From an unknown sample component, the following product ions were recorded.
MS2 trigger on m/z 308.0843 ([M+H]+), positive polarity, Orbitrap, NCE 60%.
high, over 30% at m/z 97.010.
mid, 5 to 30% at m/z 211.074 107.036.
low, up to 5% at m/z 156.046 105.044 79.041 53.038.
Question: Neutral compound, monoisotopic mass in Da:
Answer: 307.0779
Question: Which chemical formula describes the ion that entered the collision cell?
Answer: C17H14N3OS+
Question: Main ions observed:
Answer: 211.074 C12H9N3O+; 105.044 C6H5N2+; 97.010 C5H5S+; 79.041 C5H5N+
Question: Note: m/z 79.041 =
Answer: C5H5N+
Question: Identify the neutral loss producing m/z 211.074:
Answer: C5H5S
Question: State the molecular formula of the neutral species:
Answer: C17H13N3OS
Question: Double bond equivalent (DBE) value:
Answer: 13
Question: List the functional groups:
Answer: aniline nitrogen; benzene ring; pyridine; thiophene
Question: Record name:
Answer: 2-(pyridin-3-yl)-N-(thiophen-2-ylmethyl)-1,3-benzoxazol-5-amine
Question: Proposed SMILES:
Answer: c1cncc(-c2nc3cc(NCc4cccs4)ccc3o2)c1
